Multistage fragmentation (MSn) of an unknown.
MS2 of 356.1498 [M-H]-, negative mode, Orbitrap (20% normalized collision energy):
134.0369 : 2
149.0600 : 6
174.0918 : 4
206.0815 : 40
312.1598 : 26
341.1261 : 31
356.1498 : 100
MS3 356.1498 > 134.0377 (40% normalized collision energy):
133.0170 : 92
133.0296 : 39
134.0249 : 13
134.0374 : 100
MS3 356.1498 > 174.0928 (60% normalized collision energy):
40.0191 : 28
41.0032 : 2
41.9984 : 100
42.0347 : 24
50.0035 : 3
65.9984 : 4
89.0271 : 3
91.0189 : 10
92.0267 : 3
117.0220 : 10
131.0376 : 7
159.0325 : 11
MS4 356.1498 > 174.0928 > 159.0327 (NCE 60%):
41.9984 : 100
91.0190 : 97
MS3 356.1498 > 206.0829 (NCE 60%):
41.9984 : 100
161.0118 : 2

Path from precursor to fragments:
C20H22NO5- -(C12H16NO3)-> C8H6O2-
C20H22NO5- -(C9H10O4)-> C11H12NO-
C20H22NO5- -(C9H10O2)-> C11H12NO3-
Formula	C20H23NO5
Smiles	COc1ccc(OC)c(C(C)NC(=O)CCc2ccc(C(=O)O)cc2)c1
